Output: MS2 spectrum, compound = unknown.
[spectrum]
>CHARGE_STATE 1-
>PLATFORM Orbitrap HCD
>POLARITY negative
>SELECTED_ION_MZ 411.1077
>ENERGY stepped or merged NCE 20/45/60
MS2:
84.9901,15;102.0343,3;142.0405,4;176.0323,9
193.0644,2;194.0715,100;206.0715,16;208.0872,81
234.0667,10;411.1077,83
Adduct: [M-H]-
Neutral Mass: 412.1147
Precursor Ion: C21H14F3N4O2-
Fragments: 208.0872 C13H10N3-, 206.0715 C13H8N3-, 194.0715 C12H8N3-
Formula: C21H15F3N4O2
Rdbe: 15
Smiles: O=C(Cn1c(-c2ccccn2)nc2ccccc21)Nc1ccc(OC(F)(F)F)cc1
